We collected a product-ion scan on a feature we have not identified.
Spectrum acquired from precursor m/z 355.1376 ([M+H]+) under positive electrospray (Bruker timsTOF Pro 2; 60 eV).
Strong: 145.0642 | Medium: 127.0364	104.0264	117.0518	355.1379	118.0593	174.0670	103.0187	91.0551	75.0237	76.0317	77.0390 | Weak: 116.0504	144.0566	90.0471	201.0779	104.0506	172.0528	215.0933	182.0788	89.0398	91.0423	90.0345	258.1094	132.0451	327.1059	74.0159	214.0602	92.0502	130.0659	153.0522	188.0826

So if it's [M+H]+, the molecule itself is 355.1376 - 1.0073 = 354.1303 Da.
Formula: C19H16F2N4O, +3.1 ppm, RDBE 13 (one of 82 candidates at 10 ppm).
Can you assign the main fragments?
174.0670 C9H8N3O+, loss of C10H9F2N
145.0642 C10H9O+, loss of C9H8F2N4
127.0364 C7H5F2+, loss of C12H12N4O
103.0187 C7H3O+, loss of C12H14F2N4
77.0390 C6H5+, loss of C13H12F2N4O; phenyl
Structural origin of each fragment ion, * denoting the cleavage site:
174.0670 *C(=O)c1ccc(-n2cnnc2)cc1
127.0364 *C(*)c1c(F)cccc1F
103.0187 *C(=O)c1ccc(*)cc1
77.0390 *c1ccc(*)cc1
We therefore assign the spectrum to O=C(c1ccc(-n2cnnc2)cc1)N1CCC(c2c(F)cccc2F)C1, a compound of formula C19H16F2N4O.
